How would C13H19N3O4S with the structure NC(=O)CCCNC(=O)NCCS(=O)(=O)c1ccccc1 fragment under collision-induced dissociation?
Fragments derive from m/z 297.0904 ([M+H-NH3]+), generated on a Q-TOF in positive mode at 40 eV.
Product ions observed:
+++ (over 30%): 86.060 [C4H8NO+] | ++ (5 to 30%): 77.038 [C6H5+] / 141.001 [C6H5O2S+] / 155.084 | + (up to 5%): 69.034 [C4H5O+] / 77.042 / 112.039 [C5H6NO2+] / 186.057 [C8H12NO2S+]
